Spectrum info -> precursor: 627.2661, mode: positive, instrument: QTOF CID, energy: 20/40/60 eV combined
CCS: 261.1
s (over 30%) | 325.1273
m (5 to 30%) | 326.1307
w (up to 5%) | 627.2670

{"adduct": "[2M+Na]+", "formula": "C15H18N4O3", "precursor_ion": "C30H36N8NaO6+", "fragments": "325.1273 C15H18N4NaO3+"}
